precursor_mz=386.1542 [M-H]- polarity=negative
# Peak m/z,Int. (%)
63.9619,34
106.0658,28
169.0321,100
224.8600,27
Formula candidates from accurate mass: C12H21N9O6 (0.0 ppm), C20H25N3O3S (-0.5 ppm), C13H19F6N7 (+2.2 ppm), C14H28Cl2FN5O2 (+2.8 ppm); 46 CHNOPSFCl formulas within 5 ppm
Formula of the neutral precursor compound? C20H25N3O3S
Label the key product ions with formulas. 169.0321 C8H9O2S-, 106.0658 C7H8N-, 63.9619 O2S-
Best-matching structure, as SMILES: Cc1ccc(C)c(S(=O)(=O)NCC(=O)N2CCN(c3ccccc3)CC2)c1
Instrument: Orbitrap ID-X
Energy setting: NCE 60%
